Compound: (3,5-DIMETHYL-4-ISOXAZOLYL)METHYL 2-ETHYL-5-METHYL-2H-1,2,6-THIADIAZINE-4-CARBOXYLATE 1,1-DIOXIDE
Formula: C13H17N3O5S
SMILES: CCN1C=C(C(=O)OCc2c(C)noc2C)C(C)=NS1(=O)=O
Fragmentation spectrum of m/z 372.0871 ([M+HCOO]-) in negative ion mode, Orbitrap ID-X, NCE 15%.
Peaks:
+++ (> 30 %): 326.079 | ++ (5–30 %): 44.998 [CHO2-], 217.027, 328.095 | + (≤ 5 %): 173.038, 201.032, 153.066
